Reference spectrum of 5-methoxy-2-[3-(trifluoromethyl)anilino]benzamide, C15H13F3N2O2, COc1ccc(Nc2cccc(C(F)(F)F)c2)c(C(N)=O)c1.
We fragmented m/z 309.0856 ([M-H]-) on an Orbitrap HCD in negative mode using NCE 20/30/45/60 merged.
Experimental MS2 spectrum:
41.9980 13 CNO-
107.0372 4 C6H5NO-
160.0379 3 C7H5F3N-
250.0482 16 C13H7F3NO-
251.0561 14 C13H8F3NO-
261.0644 5 C14H8F3N2-
276.0515 9 C14H7F3N2O-
291.0754 3 C15H10F3N2O-
294.0622 75 C14H9F3N2O2-
309.0857 100 C15H12F3N2O2-
